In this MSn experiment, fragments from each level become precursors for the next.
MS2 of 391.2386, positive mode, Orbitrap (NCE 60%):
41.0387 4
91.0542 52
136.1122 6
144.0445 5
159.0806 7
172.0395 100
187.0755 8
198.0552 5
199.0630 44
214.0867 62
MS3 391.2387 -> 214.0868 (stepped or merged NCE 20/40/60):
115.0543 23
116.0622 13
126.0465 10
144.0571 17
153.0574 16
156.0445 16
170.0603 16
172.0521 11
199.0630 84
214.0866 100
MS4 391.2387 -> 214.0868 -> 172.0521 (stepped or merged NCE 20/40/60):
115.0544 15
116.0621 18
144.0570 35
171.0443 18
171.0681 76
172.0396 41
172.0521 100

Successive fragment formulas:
C25H31N2O2+ -(C12H19N)-> C13H12NO2+ -(C2H4N)-> C11H8O2+
By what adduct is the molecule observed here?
[M+H]+
From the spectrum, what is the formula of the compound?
C25H30N2O2
Q: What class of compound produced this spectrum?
Phenylpropanoids and polyketides > Cinnamic acids and derivatives > Hydroxycinnamic acids and derivatives
Structure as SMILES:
CC(C)c1cc(C=C(C#N)C(=O)NCCCc2ccccc2)cc(C(C)C)c1O
